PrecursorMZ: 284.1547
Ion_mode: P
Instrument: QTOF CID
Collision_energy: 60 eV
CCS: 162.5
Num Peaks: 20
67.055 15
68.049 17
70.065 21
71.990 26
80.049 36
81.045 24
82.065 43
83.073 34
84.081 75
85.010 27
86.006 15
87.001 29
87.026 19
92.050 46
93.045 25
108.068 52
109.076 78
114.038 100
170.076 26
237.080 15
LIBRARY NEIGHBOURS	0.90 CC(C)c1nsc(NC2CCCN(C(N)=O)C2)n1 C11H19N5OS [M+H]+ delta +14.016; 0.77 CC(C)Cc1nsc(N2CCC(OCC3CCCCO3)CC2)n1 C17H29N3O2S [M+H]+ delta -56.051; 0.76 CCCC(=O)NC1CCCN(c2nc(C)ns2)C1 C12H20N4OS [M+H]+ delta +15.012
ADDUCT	[M+H]+
NEUTRAL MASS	283.1467
FORMULA	C12H21N5OS
FRAGMENTS	109.076 C6H9N2+; 108.068 C6H8N2+; 84.081 C5H10N+
NAME	3-[(3-tert-butyl-1,2,4-thiadiazol-5-yl)amino]piperidine-1-carboxamide
SMILES	CC(C)(C)c1nsc(NC2CCCN(C(N)=O)C2)n1
